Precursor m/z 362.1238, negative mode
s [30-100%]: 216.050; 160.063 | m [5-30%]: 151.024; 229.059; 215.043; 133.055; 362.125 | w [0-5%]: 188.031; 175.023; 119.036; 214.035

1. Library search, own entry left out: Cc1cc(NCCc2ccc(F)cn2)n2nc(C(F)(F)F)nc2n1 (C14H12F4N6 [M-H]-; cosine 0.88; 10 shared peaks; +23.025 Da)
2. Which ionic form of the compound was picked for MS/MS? [M-H]-
3. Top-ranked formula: C17H16F3N5O
4. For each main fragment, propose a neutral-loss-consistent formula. 216.050 C7H5F3N5-, 160.063 C7H6N5-
5. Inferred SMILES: Cc1cc(NCC2CCOc3ccccc32)n2nc(C(F)(F)F)nc2n1
6. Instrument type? Bruker timsTOF Pro 2
7. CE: 40 eV
8. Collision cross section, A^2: 186.7
